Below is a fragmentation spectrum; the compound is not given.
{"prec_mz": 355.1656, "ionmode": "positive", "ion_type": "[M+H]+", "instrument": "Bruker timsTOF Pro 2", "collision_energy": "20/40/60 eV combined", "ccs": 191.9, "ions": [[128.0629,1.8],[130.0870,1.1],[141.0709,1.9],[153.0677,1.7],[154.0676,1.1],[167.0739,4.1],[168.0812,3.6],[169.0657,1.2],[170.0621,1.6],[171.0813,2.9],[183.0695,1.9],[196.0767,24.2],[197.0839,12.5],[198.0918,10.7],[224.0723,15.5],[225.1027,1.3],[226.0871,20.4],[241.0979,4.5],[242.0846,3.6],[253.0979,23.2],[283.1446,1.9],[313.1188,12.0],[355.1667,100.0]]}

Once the [M+H]+ adduct is accounted for, M = 355.1656 - 1.0073 = 354.1583 Da.
67 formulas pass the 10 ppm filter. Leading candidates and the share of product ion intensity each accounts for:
C20H22N2O4 +1.0 ppm, 95%
C10H20F2N8O4 +2.2 ppm, 79%
C12H26N4O6S +2.9 ppm, 83%
C13H19FN8O3 +5.4 ppm, 82%
Selected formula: C20H22N2O4 (error +1.0 ppm, RDBE 11).
Assigned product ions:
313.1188 C17H17N2O4+, loss of propene (C3H6)
253.0979 C15H13N2O2+, loss of C5H10O2
241.0979 C14H13N2O2+, loss of C6H10O2
226.0871 C14H12NO2+, loss of C6H11NO2
224.0723 C14H10NO2+, loss of C6H13NO2
198.0918 C13H12NO+, loss of C7H11NO3
197.0839 C13H11NO+, loss of C7H12NO3
196.0767 C13H10NO+, loss of C7H13NO3
167.0739 C12H9N+, loss of C8H14NO4
Everything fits c1c(-c2cncc(C(=O)N(CCC(=O)O)C(C)C)c2)ccc2c1CCO2, a C20H22N2O4 molecule.
